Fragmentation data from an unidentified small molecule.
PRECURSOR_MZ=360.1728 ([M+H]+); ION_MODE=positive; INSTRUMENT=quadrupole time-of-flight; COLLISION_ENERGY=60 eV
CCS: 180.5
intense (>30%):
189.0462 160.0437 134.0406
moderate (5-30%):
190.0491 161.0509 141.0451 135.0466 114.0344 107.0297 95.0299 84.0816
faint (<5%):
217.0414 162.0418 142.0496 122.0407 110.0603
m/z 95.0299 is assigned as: C6H4F+
Identify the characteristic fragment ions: 84.0816 = tetrahydropyridinium (piperidine type)
Formula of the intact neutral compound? C19H22FN3O3
Give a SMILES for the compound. CC(C)OC1CCCN(C(=O)c2nn(-c3ccc(F)cc3)ccc2=O)C1
